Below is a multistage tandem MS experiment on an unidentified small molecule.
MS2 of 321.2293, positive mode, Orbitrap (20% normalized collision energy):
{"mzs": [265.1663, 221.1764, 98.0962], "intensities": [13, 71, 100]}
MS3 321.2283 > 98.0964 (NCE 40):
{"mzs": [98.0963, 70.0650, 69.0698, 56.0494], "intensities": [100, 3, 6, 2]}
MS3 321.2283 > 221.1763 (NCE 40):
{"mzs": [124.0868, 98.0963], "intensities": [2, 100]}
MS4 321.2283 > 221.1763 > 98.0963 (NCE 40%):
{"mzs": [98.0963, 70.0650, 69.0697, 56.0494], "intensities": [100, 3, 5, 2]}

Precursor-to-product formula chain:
C17H29N4O2+ -(C11H17N3O2)-> C6H12N+
C17H29N4O2+ -(C5H8O2)-> C12H21N4+ -(C6H9N3)-> C6H12N+
Q: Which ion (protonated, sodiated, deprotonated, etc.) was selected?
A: [M+H]+
Q: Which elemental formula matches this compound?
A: C17H28N4O2
Q: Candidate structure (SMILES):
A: Cc1cnc(N(C)CC2CCN(C(=O)OC(C)(C)C)CC2)nc1
